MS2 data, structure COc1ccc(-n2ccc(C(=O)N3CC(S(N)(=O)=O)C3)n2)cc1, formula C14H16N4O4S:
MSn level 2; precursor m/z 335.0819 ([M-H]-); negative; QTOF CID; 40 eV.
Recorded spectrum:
>30%	158.048
5-30%	79.982 / 107.038
<5%	131.038 / 157.040 / 173.072
CCS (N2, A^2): 190.1
